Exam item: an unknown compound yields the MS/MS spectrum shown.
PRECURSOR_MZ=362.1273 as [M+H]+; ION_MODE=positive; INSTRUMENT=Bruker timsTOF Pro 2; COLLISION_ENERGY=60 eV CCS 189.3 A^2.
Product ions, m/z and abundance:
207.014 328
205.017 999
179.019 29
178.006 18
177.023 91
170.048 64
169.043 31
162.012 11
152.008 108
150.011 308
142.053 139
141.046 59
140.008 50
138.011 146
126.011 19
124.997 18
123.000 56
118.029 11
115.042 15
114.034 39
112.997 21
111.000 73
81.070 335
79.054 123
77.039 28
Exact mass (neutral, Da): 361.1193. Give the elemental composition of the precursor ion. C18H21ClN3O3+. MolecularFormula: C18H20ClN3O3. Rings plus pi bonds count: 10. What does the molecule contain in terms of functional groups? ester, amide, methoxy, benzene ring, imidazole, aryl chloride. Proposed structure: COC(=O)C1CCC(NC(=O)c2cn(-c3cccc(Cl)c3)cn2)CC1.
